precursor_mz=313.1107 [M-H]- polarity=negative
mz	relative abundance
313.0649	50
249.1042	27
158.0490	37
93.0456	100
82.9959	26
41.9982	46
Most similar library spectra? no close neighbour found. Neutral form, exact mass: 314.1179. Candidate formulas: C10H23ClN4O3S (+0.1 ppm), C16H15FN4O2 (+0.2 ppm), C9H23N4O4PS (+0.7 ppm), C18H19ClN2O (-2.0 ppm), C15H22O5S (-2.6 ppm); 21 CHNOPSFCl formulas within 5 ppm. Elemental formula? C16H15FN4O2. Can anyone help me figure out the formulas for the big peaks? 158.0490 C9H6N2O-; 93.0456 C5H5N2-; 41.9982 CNO-. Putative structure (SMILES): O=C(Nc1ccccn1)NC1CC(=O)N(c2ccc(F)cc2)C1. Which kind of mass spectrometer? Orbitrap ID-X. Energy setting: merged NCE 20/45/60.
